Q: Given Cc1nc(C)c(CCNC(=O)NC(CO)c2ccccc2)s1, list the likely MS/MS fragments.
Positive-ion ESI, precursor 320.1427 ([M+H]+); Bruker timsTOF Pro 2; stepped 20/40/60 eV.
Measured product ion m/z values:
#MZ;I(rel)
103.0544;65
121.0651;38
127.0454;57
140.0534;100
157.0801;38
183.0593;100
200.0860;62
320.1431;59
Collision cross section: 166.0
